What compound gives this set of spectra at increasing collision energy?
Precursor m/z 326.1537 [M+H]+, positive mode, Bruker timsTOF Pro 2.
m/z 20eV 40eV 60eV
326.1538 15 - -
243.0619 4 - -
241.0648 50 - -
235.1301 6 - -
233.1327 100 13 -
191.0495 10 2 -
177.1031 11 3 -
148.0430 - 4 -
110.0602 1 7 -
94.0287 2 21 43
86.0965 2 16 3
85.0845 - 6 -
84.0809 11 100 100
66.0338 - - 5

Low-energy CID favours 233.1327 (C10H21N2O2S+), whereas high-energy CID favours 84.0809 (C5H10N+).
Q: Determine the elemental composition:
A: C15H23N3O3S
Q: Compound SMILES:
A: O=C(c1ccc[nH]1)N1CCCC(S(=O)(=O)NC2CCCC2)C1
